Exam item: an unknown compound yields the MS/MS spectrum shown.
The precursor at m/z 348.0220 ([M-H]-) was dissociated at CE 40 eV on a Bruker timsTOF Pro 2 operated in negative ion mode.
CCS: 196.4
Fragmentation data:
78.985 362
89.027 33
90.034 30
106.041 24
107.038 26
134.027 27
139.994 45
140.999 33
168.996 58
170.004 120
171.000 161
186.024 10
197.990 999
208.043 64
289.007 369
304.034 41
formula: C12H15NO7S2
groups: carboxylic acid; sulfone; methoxy; sulfonamide; benzene ring
smiles: c1cc(C(=O)O)cc(OC)c1S(=O)(=O)NC1CCS(=O)(=O)C1
